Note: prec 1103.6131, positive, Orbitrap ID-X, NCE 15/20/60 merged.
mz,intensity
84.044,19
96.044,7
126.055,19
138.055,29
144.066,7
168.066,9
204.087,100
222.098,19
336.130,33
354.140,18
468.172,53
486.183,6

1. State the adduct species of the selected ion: [M+NH4]+
2. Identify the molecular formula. C54H87NO21
3. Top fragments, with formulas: 468.172 C18H30NO13+, 204.087 C8H14NO5+, 84.044 C4H6NO+
4. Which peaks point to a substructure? 204.087 = HexNAc oxonium
5. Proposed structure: CC1(C)C(OC2OC(COC3OCC(O)C(O)C3OC3OCC(O)C(O)C3O)C(O)C(O)C2NC(C)=O)CCC2(C)C1CCC1(C)C2CC=C2C3CC(C)(C)CCC3(C(=O)OC3OC(CO)C(O)C(O)C3O)CCC21C
